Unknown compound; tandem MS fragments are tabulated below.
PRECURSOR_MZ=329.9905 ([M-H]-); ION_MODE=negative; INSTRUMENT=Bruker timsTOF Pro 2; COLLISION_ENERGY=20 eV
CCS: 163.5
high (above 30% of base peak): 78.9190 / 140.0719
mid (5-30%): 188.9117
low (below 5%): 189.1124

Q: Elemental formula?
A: C13H15BrClNO2
Q: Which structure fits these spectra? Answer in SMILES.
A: CC(O)(CNC(=O)c1c(Cl)cccc1Br)C1CC1
